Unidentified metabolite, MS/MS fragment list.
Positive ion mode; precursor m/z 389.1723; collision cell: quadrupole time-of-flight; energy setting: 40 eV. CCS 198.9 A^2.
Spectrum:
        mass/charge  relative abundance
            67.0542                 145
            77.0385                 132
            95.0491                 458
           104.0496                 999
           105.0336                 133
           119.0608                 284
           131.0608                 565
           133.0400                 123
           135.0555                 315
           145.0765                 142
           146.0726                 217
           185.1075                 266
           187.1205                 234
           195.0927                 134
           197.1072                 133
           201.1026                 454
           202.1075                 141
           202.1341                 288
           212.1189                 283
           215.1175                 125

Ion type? [M+H]+
Can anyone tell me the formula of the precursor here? C21H21N6O2+
Going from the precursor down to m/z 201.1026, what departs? C9H8N4O
Elemental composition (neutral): C21H20N6O2
What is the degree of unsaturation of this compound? 15
Report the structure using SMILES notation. O=C(Cn1nnc(-c2ccccc2)n1)N1c2ccccc2NC(=O)C12CCCC2
